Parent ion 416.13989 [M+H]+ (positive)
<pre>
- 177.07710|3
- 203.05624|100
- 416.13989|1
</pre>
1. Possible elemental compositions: C19H19ClFN7O (+0.6 ppm), C12H27ClN7O3PS (+0.9 ppm), C10H20F6N7O2P (+1.4 ppm), C19H21N5O4S (+2.9 ppm), C15H21N5O9 (-3.2 ppm); 84 CHNOPSFCl formulas within 5 ppm
2. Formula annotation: C19H21N5O4S
3. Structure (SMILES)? N(C(=O)c1cnn(-c2ccc(=O)[nH]n2)c1C)C(CC)CS(=O)(=O)c1ccccc1
4. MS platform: Orbitrap ID-X
5. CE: NCE 20%
